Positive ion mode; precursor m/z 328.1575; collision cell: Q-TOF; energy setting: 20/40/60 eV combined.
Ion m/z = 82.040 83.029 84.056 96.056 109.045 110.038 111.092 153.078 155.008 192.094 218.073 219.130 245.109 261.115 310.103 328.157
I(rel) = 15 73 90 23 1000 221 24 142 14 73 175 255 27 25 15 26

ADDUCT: [M+H]+
FORMULA: C17H18FN5O
DIAGNOSTIC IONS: 109.045 = fluorobenzyl
GROUPS: urea, benzene ring, pyrazole, aryl fluoride
SMILES: O=C(NCCn1cccc1)Nc1ccnn1Cc1ccc(F)cc1
